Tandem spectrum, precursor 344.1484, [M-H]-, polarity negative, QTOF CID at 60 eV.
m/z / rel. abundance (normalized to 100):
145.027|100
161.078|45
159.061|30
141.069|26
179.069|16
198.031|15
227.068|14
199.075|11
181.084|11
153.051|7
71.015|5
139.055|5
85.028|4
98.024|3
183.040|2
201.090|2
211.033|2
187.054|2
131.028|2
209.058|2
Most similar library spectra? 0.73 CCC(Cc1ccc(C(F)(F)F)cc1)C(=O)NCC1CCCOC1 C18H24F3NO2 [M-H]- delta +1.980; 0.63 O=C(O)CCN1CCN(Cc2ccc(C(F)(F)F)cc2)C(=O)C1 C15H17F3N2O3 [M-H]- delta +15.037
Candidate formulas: C17H22F3NO3 (+1.4 ppm), C14H23F4NO4 (-1.9 ppm), C9H21F2N7O5 (-4.5 ppm), C14H29ClFNO3S (+4.7 ppm), C20H19N5O (-9.5 ppm); 52 CHNOPSFCl formulas within 10 ppm
Formula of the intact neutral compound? C17H22F3NO3
Precursor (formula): C17H21F3NO3-
Main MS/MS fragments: 159.061 C11H8F-, 153.051 C9H7F2-, 141.069 C11H9-, 139.055 C11H7-, 71.015 C3H3O2-
What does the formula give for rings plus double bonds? 6
Putative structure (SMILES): C(c1ccc(C(F)(F)F)cc1)C(CC)C(=O)NCC1(O)CCOC1
Name: N-[(3-hydroxyoxolan-3-yl)methyl]-2-{[4-(trifluoromethyl)phenyl]methyl}butanamide
